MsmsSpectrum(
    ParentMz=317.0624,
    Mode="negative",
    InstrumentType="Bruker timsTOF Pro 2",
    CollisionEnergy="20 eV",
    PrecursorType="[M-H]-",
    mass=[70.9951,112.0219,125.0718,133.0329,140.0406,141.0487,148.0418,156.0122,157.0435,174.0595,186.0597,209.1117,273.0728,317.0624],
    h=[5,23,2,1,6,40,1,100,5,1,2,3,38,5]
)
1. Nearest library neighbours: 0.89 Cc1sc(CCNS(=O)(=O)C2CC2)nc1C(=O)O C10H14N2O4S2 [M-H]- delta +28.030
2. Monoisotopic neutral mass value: 318.0708
3. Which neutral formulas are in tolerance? C12H18N2O4S2 (-3.5 ppm), C8H6F4N10 (-5.1 ppm), C10H12ClF5N4 (+8.2 ppm), C11H18F3O3PS (+9.6 ppm); 83 CHNOPSFCl formulas within 10 ppm
4. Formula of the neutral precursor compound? C12H18N2O4S2
5. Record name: 2-[2-(2-cyclopropylethanesulfonamido)ethyl]-5-methyl-1,3-thiazole-4-carboxylic acid
6. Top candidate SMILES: Cc1sc(CCNS(=O)(=O)CCC2CC2)nc1C(=O)O
